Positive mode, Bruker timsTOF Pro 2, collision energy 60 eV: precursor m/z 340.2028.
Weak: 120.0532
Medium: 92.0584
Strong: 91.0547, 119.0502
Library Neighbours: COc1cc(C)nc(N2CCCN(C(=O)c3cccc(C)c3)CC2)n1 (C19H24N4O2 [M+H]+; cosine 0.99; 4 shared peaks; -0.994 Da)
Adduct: [M+H]+
Formula: C20H25N3O2
Precursor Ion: C20H26N3O2+
Smiles: Cc1ccccc1C(=O)N1CC2CCCC2(c2nc(C(C)C)no2)C1
